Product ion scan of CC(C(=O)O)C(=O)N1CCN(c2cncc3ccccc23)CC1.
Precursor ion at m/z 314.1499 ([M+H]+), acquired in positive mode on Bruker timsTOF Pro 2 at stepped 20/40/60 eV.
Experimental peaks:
83.0612 8 C4H7N2+
130.0656 4 C9H8N+
132.0812 6
157.0767 9 C10H9N2+
169.0768 4 C11H9N2+
171.0923 19 C11H11N2+
214.1345 60 C13H16N3+
270.1612 100 C16H20N3O+
